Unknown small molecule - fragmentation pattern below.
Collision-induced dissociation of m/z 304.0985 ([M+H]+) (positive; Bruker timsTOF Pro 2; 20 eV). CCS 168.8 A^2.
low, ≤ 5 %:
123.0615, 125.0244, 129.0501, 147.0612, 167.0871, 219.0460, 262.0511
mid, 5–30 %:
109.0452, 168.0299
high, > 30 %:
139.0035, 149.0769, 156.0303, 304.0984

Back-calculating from [M+H]+, 304.0985 - 1.0073 yields a neutral mass of 303.0912 Da.
Formula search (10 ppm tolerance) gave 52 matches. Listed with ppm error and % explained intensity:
C9H20ClFN3O3P -0.9 ppm, 92%
C16H14FNO4 +1.8 ppm, 98%
C13H15F2NO5 -2.0 ppm, 97%
C14H16F3NOS +2.5 ppm, 98%
Fragment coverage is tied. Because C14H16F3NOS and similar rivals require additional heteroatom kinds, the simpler C16H14FNO4 is chosen (+1.8 ppm; RDBE 10).
Product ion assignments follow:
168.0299 C7H6NO4+, loss of C9H9F
156.0303 C6H6NO4+, loss of C10H9F
149.0769 C10H10F+, loss of C6H5NO4
139.0035 C6H3O4+, loss of C10H12FN
123.0615 C8H8F+, loss of C8H7NO4
109.0452 C7H6F+, loss of C9H9NO4; fluorobenzyl
The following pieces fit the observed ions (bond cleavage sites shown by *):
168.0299 *CNC(=O)c1cc(C(=O)O)co1
156.0303 *NC(=O)c1cc(C(=O)O)co1
149.0769 *CC1(c2ccccc2F)CC1
139.0035 *C(=O)c1cc(C(=O)O)co1
It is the C16H14FNO4 compound drawn as O=C(O)c1coc(C(=O)NCC2(c3ccccc3F)CC2)c1.
